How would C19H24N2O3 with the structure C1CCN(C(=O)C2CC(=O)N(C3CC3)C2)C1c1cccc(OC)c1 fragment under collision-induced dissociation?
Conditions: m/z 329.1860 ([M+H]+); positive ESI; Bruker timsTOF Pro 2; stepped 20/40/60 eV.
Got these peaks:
high | 329.186, 300.160, 260.128, 161.097, 70.066
mid | 146.073, 121.066, 91.055
Collision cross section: 180.6
